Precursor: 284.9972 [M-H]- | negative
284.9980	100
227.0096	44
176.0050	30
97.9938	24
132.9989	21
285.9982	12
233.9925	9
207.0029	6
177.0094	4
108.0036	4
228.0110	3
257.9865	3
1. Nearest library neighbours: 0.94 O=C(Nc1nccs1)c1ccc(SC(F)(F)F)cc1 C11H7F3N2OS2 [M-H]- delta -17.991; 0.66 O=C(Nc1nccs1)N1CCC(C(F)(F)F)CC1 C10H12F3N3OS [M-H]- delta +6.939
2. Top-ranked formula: C11H8F2N2OS2
3. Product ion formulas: 233.9925 C10H6N2OS2-, 132.9989 C7H3NS-, 108.0036 C6H4S-, 97.9938 C3H2N2S-
4. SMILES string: O=C(Nc1nccs1)c1ccc(SC(F)F)cc1
5. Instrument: Bruker timsTOF Pro 2
6. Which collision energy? 20/40/60 eV combined
7. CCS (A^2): 168.3
